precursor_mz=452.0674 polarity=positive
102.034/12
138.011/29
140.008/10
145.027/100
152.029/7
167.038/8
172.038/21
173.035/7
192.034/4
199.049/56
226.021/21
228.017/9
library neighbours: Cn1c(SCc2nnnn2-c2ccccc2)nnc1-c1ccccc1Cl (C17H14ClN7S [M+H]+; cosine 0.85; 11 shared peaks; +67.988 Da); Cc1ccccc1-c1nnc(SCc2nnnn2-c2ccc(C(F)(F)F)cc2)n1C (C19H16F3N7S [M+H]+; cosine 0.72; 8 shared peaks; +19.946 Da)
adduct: [M+H]+
candidate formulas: C18H13ClF3N7S (+1.7 ppm), C17H14F5N3O4S (-5.3 ppm), C13H17N5O11S (-9.8 ppm); 350 CHNOPSFCl formulas within 10 ppm
formula: C18H13ClF3N7S
fragments: 145.027 C7H4F3+
smiles: Cn1c(SCc2nnnn2-c2ccc(C(F)(F)F)cc2)nnc1-c1ccccc1Cl
instrument: Bruker timsTOF Pro 2
collision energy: 60 eV
ccs: 205.8
